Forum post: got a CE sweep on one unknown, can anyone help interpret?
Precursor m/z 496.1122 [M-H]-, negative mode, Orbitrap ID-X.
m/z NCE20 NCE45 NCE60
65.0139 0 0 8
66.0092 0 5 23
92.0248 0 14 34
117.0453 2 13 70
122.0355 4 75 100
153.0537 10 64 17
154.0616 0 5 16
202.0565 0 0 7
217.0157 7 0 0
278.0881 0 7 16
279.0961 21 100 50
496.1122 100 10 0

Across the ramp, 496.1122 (C23H22N5O4S2-) is the base peak at the low end and 122.0355 (C5H4N3O-) at the high end.
- Formula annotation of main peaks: 279.0961 C17H15N2S-; 154.0616 C6H8N3O2-; 122.0355 C5H4N3O-; 92.0248 C4H2N3-
- Based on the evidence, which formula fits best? C23H23N5O4S2
- Identify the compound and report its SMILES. CCc1ccc(-c2csc(Nc3ccc(S(=O)(=O)Nc4cc(OC)nc(OC)n4)cc3)n2)cc1
- Identified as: N-(2,6-dimethoxypyrimidin-4-yl)-4-{[4-(4-ethylphenyl)-1,3-thiazol-2-yl]amino}benzenesulfonamide
